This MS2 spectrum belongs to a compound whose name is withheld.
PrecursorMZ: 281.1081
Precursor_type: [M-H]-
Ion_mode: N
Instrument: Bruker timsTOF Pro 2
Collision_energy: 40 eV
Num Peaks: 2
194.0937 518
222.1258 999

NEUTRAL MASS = 282.1150
FORMULA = C12H18N4O2S
SMILES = O=C(CN1CCOC(C2CCC2)C1)Nc1nncs1
